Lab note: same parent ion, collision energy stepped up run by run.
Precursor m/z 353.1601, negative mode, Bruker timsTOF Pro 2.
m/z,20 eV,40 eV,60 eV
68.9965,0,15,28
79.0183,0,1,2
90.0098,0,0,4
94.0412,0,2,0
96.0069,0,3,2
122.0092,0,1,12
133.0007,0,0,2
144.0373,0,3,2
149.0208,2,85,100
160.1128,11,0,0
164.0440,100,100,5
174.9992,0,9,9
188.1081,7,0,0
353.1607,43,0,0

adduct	[M-H]-
fragments	164.0440 C5H5F3N3-; 160.1128 C11H14N-; 68.9965 CF3-
formula	C17H21F3N4O
smiles	C(NC(=O)Nc1cn(C)nc1C(F)(F)F)c1ccccc1CC(C)C
